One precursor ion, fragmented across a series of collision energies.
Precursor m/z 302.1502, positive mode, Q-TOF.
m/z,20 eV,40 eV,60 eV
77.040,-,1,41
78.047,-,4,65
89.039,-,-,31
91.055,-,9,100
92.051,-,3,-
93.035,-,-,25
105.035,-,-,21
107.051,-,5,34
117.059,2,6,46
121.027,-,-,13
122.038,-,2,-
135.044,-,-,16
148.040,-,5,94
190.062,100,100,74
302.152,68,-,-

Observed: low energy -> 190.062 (C9H8N3O2+) base peak; high energy -> 91.055 (C7H7+) base peak.
{"adduct": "[M+H]+", "fragments": "190.062 C9H8N3O2+, 135.044 C8H7O2+, 107.051 C7H7O+, 105.035 C7H5O+, 93.035 C6H5O+, 91.055 C7H7+, 89.039 C7H5+, 78.047 C6H6+", "formula": "C16H19N3O3", "smiles": "COC1CCC(OC(=O)c2ccc(-n3ccnn3)cc2)CC1"}
